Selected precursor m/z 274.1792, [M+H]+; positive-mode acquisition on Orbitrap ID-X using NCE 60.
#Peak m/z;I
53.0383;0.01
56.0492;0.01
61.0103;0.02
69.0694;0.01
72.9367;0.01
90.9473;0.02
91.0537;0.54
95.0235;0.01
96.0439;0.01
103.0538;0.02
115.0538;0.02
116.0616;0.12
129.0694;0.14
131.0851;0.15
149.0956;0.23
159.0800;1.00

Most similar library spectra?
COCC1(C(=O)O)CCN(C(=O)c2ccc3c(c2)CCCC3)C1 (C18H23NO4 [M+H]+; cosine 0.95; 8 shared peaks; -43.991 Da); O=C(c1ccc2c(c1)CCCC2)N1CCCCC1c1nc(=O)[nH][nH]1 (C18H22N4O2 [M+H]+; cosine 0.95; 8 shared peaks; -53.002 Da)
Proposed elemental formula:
C17H23NO2
Which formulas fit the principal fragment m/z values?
159.0800 C11H11O+; 131.0851 C10H11+; 129.0694 C10H9+; 116.0616 C9H8+; 91.0537 C7H7+
Identify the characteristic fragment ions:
91.0537 = benzyl/tropylium
Structure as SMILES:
CC1(O)CCCN(C(=O)c2ccc3c(c2)CCCC3)C1
